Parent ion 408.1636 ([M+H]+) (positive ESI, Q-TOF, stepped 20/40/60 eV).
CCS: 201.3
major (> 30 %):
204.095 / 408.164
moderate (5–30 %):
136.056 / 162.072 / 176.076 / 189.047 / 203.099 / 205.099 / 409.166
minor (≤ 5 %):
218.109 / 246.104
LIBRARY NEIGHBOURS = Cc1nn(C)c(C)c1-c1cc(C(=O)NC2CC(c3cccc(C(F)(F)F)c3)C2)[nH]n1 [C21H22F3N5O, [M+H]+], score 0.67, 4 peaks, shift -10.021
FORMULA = C22H19F2N5O
SMILES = Cc1nccn1-c1ccc(C(C)NC(=O)c2c[nH]nc2-c2ccccc2F)cc1F
